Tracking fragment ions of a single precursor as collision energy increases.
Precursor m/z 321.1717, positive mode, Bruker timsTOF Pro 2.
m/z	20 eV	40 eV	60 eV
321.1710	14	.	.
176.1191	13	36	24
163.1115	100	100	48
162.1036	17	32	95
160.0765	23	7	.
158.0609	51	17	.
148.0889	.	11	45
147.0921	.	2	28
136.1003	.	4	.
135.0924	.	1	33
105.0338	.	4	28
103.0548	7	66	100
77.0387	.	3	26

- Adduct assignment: [M+H]+
- Label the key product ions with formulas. 176.1191 C10H14N3+; 162.1036 C9H12N3+; 160.0765 C10H10NO+; 158.0609 C10H8NO+; 148.0889 C8H10N3+; 147.0921 C9H11N2+; 135.0924 C8H11N2+; 77.0387 C6H5+
- Molecular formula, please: C19H20N4O
- Molecular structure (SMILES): CCc1ncc2c(n1)CN(Cc1ncc(-c3ccccc3)o1)CC2
